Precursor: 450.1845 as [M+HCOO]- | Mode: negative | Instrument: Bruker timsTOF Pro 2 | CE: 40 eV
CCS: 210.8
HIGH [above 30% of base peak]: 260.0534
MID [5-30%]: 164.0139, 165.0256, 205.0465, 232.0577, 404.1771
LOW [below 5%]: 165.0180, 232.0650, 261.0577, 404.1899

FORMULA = C21H25F2N3O3
SMILES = CC(O)CN1CCN(C(=O)NCc2ccc(Oc3ccccc3F)c(F)c2)CC1
NAME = N-{[3-fluoro-4-(2-fluorophenoxy)phenyl]methyl}-4-[(2S)-2-hydroxypropyl]piperazine-1-carboxamide
